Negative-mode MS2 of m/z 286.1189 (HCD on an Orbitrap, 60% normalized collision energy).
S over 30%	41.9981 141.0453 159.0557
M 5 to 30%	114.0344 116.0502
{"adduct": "[M-H]-", "formula": "C15H17N3O3", "groups": "amide, alcohol, benzene ring, indole, piperidine", "smiles": "NC(=O)C1(O)CCN(C(=O)c2cccc3cc[nH]c23)CC1"}
